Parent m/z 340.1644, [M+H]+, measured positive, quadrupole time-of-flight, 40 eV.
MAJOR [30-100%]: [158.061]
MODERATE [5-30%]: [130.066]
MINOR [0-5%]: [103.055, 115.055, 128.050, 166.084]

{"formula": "C17H20F3N3O", "fragments": "158.061 C10H8NO+; 130.066 C9H8N+", "smiles": "Oc1nc2ccccc2cc1CNCC1CCN(CC(F)(F)F)C1"}
